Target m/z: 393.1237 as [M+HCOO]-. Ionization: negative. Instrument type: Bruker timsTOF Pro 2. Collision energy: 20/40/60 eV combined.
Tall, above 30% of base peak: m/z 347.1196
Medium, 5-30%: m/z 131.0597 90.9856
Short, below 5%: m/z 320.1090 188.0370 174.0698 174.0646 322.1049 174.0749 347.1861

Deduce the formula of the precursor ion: C17H21N4O5S-
Elemental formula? C16H20N4O3S
Which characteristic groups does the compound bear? amide, benzene ring
Name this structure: 7-methyl-4-[5-methyl-2-(4H-1,2,4-triazol-4-yl)benzoyl]-1lambda6,4-thiazepane-1,1-dione
Tentative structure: Cc1ccc(-n2cnnc2)c(C(=O)N2CCC(C)S(=O)(=O)CC2)c1
